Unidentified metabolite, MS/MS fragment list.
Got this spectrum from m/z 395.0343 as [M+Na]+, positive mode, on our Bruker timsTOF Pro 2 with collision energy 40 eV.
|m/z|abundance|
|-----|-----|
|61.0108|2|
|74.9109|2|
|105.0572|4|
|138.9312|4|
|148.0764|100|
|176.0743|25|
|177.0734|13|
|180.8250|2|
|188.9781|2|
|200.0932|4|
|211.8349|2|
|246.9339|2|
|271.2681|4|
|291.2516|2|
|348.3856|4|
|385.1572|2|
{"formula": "C17H13ClN4O2S", "smiles": "O1c2c(Cl)cccc2N(C(=O)c2cnc(-c3ncccn3)s2)CC1C"}
